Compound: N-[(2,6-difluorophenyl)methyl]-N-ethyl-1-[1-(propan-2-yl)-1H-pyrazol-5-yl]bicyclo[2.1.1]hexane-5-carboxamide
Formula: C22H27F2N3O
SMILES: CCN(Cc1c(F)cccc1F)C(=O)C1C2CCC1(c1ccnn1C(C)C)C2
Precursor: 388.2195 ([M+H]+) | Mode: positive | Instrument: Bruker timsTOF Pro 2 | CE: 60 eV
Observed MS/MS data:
abundant (over 30%): 127.036 [C7H5F2+] 133.076 [C8H9N2+]
less abundant (5 to 30%): 77.039 [C6H5+] 79.054 [C6H7+] 81.045 106.065 [C7H8N+] 118.054 119.061 132.069 147.093
low abundance (up to 5%): 120.081 [C8H10N+] 131.061 [C8H7N2+] 145.077
CCS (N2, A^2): 190.1
